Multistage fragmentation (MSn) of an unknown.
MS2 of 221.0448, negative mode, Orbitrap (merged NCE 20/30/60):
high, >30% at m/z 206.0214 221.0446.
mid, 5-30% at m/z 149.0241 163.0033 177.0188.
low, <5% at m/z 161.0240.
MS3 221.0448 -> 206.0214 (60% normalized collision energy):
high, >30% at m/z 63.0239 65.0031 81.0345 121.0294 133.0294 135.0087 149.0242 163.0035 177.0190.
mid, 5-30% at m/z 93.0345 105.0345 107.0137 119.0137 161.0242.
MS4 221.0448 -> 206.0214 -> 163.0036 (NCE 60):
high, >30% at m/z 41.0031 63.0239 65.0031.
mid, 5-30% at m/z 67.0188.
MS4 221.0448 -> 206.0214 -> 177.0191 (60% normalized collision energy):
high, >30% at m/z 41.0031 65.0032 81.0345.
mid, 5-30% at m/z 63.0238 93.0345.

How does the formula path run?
C11H9O5- -(CH3)-> C10H6O5- -(C2H3O)-> C8H3O4-
C11H9O5- -(CH3)-> C10H6O5- -(CHO)-> C9H5O4-
{"adduct": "[M-H]-", "formula": "C11H10O5", "class": "Phenylpropanoids and polyketides > Isocoumarins and derivatives", "np_class": "Shikimates and Phenylpropanoids; Coumarins; Isocoumarins", "smiles": "c1c(O)c(OC)c(O)c2c(=O)oc(C)cc12", "name": "Reticulol", "reported_from": "Streptomyces mobaraensis"}
